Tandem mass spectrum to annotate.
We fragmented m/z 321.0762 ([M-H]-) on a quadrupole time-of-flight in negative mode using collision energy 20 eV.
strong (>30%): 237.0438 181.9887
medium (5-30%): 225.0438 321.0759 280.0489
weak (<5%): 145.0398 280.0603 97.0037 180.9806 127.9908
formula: C14H15ClN4O3
smiles: Cc1noc(CNC(=O)c2cnc(OCC3CC3)c(Cl)c2)n1
